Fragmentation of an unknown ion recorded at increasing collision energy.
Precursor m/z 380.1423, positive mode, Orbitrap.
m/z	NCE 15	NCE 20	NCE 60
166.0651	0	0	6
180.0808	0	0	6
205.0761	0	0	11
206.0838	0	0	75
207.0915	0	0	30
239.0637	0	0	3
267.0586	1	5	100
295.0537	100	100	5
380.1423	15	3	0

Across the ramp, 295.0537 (C16H11N2O2S+) is the base peak at the low end and 267.0586 (C15H11N2OS+) at the high end.
What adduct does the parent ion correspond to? [M+H]+. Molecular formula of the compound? C21H21N3O2S. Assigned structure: c1ccc(-n2ccnc(SCC(=O)NC3CCCC3)c2=O)c2ccccc12.
